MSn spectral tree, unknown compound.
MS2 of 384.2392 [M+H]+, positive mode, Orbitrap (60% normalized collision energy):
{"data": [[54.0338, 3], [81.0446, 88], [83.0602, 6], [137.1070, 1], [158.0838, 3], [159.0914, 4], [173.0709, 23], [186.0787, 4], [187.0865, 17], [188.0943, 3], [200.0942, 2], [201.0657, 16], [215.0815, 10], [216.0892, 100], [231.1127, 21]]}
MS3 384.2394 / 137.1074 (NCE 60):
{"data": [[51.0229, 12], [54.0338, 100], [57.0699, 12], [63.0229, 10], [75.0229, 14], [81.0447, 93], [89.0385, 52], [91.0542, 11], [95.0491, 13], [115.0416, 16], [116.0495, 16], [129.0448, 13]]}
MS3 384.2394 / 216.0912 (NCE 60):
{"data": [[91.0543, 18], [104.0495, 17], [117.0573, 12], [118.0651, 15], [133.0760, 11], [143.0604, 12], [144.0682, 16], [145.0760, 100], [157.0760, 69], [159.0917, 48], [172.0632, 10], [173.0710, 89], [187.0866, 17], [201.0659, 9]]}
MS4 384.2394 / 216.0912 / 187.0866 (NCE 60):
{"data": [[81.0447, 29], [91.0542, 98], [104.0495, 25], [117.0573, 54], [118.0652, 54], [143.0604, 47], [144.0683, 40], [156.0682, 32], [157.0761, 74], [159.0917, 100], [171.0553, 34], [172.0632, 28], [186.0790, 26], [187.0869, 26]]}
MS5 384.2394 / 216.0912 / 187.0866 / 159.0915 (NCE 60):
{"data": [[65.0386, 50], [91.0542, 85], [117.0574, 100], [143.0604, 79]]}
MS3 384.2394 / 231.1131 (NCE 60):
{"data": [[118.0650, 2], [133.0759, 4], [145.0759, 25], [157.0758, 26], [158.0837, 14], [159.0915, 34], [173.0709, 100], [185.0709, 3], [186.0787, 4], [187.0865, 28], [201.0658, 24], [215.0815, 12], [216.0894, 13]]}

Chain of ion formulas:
C21H30N5O2+, minus C13H17N3O2 gives C8H13N2+
C21H30N5O2+, minus C8H15N3 gives C13H15N2O2+
Question: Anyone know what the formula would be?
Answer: C21H29N5O2
Question: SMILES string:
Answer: COc1cc(OC)cc(C(NCc2cnn(C(C)(C)C)c2)c2nccn2C)c1
